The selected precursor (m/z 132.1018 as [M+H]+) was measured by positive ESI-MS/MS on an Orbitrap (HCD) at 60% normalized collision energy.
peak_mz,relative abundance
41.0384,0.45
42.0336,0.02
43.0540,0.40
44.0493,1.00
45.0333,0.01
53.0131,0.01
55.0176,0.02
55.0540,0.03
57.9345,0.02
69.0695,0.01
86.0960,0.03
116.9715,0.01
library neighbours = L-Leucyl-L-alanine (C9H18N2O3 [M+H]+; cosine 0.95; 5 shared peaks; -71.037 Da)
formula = C6H13NO2
class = Amino acids, peptides, and analogues
name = L-leucine
smiles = CC(C)CC(N)C(=O)O
reported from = Caenorhabditis elegans, Homo sapiens, Saccharomyces cerevisiae, Punica granatum and others
